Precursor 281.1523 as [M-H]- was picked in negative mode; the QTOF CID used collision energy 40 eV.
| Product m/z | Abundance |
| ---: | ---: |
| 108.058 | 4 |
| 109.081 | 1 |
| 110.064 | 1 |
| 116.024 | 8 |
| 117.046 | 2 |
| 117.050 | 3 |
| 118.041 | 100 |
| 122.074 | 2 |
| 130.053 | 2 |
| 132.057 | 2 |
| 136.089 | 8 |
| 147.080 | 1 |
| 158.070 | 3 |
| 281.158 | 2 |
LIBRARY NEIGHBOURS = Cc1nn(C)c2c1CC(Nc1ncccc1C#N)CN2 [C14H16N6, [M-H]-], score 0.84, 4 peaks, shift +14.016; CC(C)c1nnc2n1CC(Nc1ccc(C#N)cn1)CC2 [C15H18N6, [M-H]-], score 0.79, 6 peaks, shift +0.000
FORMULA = C15H18N6
SMILES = CC(C)c1nnc2n1CC(Nc1ncccc1C#N)CC2
NAME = 2-{[3-(propan-2-yl)-5H,6H,7H,8H-[1,2,4]triazolo[4,3-a]pyridin-6-yl]amino}pyridine-3-carbonitrile
